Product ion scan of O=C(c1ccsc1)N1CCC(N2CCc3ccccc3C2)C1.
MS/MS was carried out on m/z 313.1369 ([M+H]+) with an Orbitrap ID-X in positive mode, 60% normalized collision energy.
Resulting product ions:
mass/charge | Height (%)
68.0491 | 2
96.0440 | 11
110.9896 | 100
158.0962 | 3
180.0477 | 10
